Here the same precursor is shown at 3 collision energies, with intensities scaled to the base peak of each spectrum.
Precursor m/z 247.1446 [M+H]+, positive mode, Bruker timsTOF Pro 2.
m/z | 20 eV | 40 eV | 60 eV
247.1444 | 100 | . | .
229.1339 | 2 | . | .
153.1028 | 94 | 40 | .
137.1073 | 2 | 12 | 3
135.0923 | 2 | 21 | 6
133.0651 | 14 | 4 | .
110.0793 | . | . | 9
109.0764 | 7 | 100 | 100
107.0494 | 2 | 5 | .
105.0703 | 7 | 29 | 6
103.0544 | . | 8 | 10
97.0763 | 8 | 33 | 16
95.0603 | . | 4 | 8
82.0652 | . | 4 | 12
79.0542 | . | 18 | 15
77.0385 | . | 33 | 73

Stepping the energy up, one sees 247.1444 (C14H19N2O2+) lose its lead to 109.0764 (C6H9N2+).
Q: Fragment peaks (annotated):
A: 153.1028 C8H13N2O+; 137.1073 C8H13N2+; 135.0923 C8H11N2+; 133.0651 C9H9O+; 109.0764 C6H9N2+; 105.0703 C8H9+; 97.0763 C5H9N2+; 79.0542 C6H7+
Q: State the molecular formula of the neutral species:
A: C14H18N2O2
Q: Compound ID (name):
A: 1-(3,5-dimethyl-1H-pyrazol-1-yl)-3-phenoxypropan-2-ol
Q: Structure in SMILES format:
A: Cc1cc(C)n(CC(O)COc2ccccc2)n1
